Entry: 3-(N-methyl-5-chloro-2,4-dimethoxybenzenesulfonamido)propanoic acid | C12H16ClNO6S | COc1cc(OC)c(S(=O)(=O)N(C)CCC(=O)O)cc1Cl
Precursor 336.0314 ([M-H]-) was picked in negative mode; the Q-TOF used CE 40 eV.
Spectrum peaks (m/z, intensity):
264.0121   1000; 154.9905   876; 204.9728   454; 169.9777   385; 125.9871   263; 170.0008   221
110.9997   144; 141.0116   80; 168.0213   66; 233.9979   65; 266.0025   63
CCS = 167.4
